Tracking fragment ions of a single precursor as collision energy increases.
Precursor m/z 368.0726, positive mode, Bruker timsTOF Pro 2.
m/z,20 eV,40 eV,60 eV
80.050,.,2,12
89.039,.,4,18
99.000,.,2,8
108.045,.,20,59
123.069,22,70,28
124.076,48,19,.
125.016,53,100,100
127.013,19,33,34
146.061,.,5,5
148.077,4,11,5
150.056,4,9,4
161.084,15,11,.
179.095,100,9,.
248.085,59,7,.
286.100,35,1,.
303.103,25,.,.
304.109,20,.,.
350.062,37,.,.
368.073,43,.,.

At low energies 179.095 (C10H13NO2+) dominates the spectrum; 125.016 (C7H6Cl+) does so at high energies.
Adduct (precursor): [M+H]+. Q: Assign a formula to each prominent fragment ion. 350.062 C17H17ClNO3S+; 179.095 C10H13NO2+; 161.084 C10H11NO+; 148.077 C9H10NO+; 125.016 C7H6Cl+; 124.076 C7H10NO+; 123.069 C7H9NO+; 108.045 C6H6NO+. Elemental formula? C17H18ClNO4S. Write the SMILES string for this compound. COc1ccccc1NC(=O)C(C)S(=O)(=O)Cc1cccc(Cl)c1.
